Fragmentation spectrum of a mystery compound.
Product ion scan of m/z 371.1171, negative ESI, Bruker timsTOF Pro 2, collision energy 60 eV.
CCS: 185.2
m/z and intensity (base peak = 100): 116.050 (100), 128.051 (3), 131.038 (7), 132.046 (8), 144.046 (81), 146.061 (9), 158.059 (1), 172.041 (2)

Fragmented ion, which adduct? [M-H]-. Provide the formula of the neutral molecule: C20H21ClN2O3. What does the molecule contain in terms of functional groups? amide; lactam; alcohol; benzene ring; aryl chloride. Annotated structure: O=C1Nc2ccccc2C1CC(=O)N(CCCO)Cc1cccc(Cl)c1.
